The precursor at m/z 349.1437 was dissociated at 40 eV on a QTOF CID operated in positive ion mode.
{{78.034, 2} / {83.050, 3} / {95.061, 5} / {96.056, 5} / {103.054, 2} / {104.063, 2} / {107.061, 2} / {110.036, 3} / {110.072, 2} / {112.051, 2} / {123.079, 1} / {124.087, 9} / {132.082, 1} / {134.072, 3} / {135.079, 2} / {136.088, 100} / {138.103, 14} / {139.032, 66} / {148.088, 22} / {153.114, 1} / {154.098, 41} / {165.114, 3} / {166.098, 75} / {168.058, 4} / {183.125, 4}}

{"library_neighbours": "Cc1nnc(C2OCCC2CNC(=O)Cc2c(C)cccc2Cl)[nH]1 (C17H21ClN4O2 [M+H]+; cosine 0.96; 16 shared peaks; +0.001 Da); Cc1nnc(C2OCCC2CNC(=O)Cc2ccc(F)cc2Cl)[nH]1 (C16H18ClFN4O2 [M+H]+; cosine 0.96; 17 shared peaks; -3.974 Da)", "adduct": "[M+H]+", "candidate_formulas": "C12H18F2N6O4 (+1.9 ppm), C17H21ClN4O2 (+3.2 ppm), C14H25Cl2F3N2 (+5.0 ppm); 82 CHNOPSFCl formulas within 10 ppm", "formula": "C17H21ClN4O2", "groups": "amide, benzene ring, aryl chloride", "smiles": "C(=O)(Cc1ccc(C)cc1Cl)NCC1CCOC1c1nnc(C)[nH]1"}
